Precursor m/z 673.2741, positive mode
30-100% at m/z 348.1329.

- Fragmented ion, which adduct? [2M+Na]+
- Predicted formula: C18H19N3O3
- MS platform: Bruker timsTOF Pro 2
- Energy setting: 40 eV
- CCS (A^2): 254.0
